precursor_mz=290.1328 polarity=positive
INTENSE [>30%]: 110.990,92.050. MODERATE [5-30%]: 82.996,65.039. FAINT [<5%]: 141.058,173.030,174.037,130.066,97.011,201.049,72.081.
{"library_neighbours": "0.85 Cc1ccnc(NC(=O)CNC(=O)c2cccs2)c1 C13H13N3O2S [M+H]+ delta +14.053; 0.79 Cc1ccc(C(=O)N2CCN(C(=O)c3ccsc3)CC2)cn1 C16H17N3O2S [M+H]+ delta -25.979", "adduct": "[M+H]+", "neutral_mass": "289.1249", "candidate_formulas": "C7H21ClFN7S (+1.2 ppm), C15H19N3OS (+2.2 ppm), C12H17F2N3O3 (+6.0 ppm); 27 CHNOPSFCl formulas within 10 ppm", "formula": "C15H19N3OS", "precursor_ion": "C15H20N3OS+", "fragments": "110.990 C5H3OS+, 92.050 C6H6N+, 82.996 C4H3S+", "smiles": "CN(C)CCN(Cc1ccccn1)C(=O)c1ccsc1", "instrument": "Bruker timsTOF Pro 2", "collision_energy": "60 eV", "ccs": "163.7"}
